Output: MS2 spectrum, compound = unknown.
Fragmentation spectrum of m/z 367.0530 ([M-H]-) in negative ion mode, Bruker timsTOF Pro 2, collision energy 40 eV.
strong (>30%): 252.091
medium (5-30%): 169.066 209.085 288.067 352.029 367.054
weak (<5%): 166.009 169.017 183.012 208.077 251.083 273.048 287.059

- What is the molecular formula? C16H17ClN2O4S
- Enter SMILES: COc1cc(C)c(S(=O)(=O)Nc2ccc(C(N)=O)c(Cl)c2)cc1C
